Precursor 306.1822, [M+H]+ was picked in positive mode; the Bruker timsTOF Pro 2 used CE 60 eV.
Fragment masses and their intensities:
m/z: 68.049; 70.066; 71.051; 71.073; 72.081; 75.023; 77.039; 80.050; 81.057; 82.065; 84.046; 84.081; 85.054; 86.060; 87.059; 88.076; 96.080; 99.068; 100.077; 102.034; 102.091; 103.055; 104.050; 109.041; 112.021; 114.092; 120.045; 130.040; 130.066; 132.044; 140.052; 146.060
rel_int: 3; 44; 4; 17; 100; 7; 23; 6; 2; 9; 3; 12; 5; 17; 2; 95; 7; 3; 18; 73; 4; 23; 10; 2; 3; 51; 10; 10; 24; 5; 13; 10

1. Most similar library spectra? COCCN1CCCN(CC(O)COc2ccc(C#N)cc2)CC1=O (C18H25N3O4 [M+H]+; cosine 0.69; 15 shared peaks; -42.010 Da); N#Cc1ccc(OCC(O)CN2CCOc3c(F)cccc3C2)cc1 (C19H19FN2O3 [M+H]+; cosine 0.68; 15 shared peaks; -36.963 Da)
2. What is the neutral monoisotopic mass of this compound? 305.1739
3. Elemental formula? C16H23N3O3
4. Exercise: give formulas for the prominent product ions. 130.066 C9H8N+, 114.092 C6H12NO+, 103.055 C8H7+, 102.034 C7H4N+, 88.076 C4H10NO+, 77.039 C6H5+, 72.081 C4H10N+, 70.066 C4H8N+
5. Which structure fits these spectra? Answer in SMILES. CN1CCOC(CNCC(O)COc2ccc(C#N)cc2)C1
